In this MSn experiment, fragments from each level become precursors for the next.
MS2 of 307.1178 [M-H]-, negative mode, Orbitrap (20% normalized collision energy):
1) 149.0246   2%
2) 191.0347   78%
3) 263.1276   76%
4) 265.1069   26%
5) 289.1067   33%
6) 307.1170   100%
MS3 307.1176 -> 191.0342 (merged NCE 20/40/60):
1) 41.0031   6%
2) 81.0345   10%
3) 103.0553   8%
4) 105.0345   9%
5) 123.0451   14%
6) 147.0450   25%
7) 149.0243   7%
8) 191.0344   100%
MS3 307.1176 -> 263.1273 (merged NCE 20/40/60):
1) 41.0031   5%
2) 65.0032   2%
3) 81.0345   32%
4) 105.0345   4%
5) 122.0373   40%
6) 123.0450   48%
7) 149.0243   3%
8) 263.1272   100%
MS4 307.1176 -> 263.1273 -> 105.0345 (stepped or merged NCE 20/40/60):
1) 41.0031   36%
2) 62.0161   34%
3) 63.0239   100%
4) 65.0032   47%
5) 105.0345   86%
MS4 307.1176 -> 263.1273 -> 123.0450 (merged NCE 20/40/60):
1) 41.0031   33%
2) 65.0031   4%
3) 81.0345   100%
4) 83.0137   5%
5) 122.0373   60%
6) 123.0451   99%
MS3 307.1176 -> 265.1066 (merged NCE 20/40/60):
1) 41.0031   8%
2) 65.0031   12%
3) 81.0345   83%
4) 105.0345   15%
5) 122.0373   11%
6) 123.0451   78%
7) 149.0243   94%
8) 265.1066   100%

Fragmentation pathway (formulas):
C16H19O6- -(CO2)-> C15H19O4-
C16H19O6- -(C2H2O)-> C14H17O5-
1. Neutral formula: C16H20O6
2. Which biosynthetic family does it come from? Polyketides / Macrolides / Zearalenones
3. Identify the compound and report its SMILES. C1(=O)CC(O)CCCC(C)OC(=O)Cc2cc(O)cc(O)c21
